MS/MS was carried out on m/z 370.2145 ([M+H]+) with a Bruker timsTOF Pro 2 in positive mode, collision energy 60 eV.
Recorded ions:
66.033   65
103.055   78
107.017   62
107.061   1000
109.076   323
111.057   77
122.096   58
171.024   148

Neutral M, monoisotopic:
369.2086
Determine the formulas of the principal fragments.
122.096 C8H12N+, 109.076 C6H9N2+, 107.061 C6H7N2+, 107.017 C3H7O2S+, 66.033 C4H4N+
For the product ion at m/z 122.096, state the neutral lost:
C10H20N2O3S
Molecular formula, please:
C18H31N3O3S
rdbe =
5
Proposed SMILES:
CCCCC(CC)CC(=O)N1CCCS(=O)(=O)CC1c1cnn(C)c1
